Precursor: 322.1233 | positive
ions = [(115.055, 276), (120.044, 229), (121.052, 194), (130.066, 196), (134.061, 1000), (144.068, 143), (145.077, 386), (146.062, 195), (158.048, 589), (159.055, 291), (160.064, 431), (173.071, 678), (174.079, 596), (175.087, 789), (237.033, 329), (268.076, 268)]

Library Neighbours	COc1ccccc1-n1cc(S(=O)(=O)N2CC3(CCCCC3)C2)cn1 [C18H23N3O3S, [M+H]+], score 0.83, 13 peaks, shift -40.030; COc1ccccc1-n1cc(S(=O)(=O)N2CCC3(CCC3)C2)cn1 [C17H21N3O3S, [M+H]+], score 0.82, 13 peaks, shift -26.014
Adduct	[M+H]+
Candidate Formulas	C11H22ClF2NO5 (+1.8 ppm), C11H18F2N5O2P (-1.9 ppm), C15H19N3O3S (+4.1 ppm); 52 CHNOPSFCl formulas within 10 ppm
Formula	C15H19N3O3S
Smiles	COc1ccccc1-n1cc(S(=O)(=O)N(C)CC2CC2)cn1
Instrument	Bruker timsTOF Pro 2
Collision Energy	40 eV
Ccs	177.6
